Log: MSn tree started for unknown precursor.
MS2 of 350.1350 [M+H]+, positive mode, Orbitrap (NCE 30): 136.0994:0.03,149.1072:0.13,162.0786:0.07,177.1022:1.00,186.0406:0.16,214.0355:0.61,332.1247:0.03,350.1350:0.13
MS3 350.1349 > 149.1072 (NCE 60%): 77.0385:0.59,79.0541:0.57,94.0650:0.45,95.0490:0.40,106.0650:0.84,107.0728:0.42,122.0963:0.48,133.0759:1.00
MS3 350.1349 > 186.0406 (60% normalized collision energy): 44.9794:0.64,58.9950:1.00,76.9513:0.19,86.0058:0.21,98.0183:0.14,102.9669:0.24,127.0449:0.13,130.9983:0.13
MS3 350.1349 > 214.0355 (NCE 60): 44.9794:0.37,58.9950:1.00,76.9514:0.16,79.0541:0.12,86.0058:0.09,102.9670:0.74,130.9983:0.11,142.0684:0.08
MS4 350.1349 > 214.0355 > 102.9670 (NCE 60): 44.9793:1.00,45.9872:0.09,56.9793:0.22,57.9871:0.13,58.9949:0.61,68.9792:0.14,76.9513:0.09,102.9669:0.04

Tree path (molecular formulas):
C17H24N3OS2+ -(C8H11NOS2)-> C9H13N2+
C17H24N3OS2+ -(C9H12N2O)-> C8H12NS2+
C17H24N3OS2+ -(C8H12N2)-> C9H12NOS2+
1. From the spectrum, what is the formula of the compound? C17H23N3OS2
2. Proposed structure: CN(C)c1ccc(NC(=O)CSc2nc(C(C)(C)C)cs2)cc1
